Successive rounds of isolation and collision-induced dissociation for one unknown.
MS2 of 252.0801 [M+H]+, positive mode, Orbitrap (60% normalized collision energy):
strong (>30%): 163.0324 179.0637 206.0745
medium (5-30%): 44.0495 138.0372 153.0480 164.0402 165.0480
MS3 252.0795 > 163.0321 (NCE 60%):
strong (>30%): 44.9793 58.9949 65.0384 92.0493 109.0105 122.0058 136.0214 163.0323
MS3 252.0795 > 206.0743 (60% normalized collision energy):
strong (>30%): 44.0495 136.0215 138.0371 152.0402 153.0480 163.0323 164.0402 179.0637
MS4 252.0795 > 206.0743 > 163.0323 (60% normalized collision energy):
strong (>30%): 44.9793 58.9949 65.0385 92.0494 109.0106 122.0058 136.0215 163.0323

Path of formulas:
C11H14N3O2S+ -(C3H7NO2)-> C8H7N2S+
C11H14N3O2S+ -(CH2O2)-> C10H12N3S+ -(C2H5N)-> C8H7N2S+
Suggest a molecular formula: C11H13N3O2S
Structure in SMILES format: Cc1c(C)sc2ncnc(NC(C)C(=O)O)c12
Identity: 2-(5,6-Dimethyl-thieno[2,3-d]pyrimidin-4-ylamino)-propionic acid
